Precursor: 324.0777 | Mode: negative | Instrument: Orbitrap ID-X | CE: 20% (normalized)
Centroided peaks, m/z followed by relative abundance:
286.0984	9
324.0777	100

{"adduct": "[M-H]-", "formula": "C20H11N3O2"}
